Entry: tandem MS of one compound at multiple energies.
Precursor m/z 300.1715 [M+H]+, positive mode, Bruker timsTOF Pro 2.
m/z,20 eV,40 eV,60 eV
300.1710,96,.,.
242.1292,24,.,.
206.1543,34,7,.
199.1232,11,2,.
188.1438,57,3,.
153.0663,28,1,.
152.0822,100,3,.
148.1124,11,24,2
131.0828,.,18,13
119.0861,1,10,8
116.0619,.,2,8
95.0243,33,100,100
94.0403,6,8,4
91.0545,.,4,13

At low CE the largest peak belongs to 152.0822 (C7H10N3O+); by high CE, 95.0243 (C4H3N2O+) is largest.
FRAGMENTS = 242.1292 C14H16N3O+, 206.1543 C13H20NO+, 188.1438 C13H18N+, 153.0663 C7H9N2O2+, 152.0822 C7H10N3O+, 148.1124 C10H14N+, 95.0243 C4H3N2O+, 91.0545 C7H7+
FORMULA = C17H21N3O2
SMILES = Cc1ccc(C)c(C2CN(C(=O)c3cc[nH]n3)C(C)CO2)c1
